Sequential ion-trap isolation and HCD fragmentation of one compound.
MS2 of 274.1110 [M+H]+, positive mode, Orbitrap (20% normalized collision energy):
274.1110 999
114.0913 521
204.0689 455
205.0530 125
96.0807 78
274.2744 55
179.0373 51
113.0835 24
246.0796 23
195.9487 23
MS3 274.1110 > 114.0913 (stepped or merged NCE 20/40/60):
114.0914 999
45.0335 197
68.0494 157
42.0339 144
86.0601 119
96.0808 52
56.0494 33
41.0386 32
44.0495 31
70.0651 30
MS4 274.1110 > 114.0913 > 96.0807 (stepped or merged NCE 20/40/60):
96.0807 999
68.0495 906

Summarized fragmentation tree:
C12H20NO4S+ -(C6H8O3S)-> C6H12NO+ -(H2O)-> C6H10N+
Q: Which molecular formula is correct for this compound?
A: C12H19NO4S
Q: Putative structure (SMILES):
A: O=C(C1CCCCS1(=O)=O)N1CCOCC12CC2
